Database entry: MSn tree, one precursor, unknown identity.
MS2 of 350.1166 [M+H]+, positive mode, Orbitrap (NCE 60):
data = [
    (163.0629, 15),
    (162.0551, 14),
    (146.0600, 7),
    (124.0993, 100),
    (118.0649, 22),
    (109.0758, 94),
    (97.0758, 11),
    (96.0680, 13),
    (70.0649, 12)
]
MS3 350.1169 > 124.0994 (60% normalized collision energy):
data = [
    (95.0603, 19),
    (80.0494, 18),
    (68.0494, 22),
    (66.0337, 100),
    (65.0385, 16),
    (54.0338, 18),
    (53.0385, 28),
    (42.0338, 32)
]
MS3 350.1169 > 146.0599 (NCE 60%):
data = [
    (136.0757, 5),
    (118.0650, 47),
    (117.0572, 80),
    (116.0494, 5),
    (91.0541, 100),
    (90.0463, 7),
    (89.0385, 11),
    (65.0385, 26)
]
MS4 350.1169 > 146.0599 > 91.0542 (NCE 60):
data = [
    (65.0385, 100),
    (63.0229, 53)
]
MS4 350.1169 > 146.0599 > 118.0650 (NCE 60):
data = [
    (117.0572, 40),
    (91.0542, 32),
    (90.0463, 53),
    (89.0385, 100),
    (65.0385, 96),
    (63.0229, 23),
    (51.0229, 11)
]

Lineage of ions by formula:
C16H20N3O4S+ -(C9H8NO4S)-> C7H12N2+
C16H20N3O4S+ -(C7H12N2O3S)-> C9H8NO+ -(C2HNO)-> C7H7+
C16H20N3O4S+ -(C7H12N2O3S)-> C9H8NO+ -(CO)-> C8H8N+
formula	C16H19N3O4S
smiles	N1(S(=O)(=O)c2c(C)nn(CC)c2C)CCc2cc(C(=O)O)ccc21
name	1-[(1-ethyl-3,5-dimethyl-1H-pyrazol-4-yl)sulfonyl]-2,3-dihydro-1H-indole-5-carboxylic acid
